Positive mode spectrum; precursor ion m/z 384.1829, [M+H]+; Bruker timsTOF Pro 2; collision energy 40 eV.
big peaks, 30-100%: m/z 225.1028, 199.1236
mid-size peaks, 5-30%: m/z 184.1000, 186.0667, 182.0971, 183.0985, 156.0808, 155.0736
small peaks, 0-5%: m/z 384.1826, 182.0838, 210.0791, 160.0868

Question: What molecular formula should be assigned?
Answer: C23H21N5O
Question: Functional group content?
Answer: urea; benzene ring; pyridine; pyrazole
Question: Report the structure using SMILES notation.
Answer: CC(NC(=O)Nc1cnn(-c2ccccc2)c1)c1ccc(-c2ccncc2)cc1
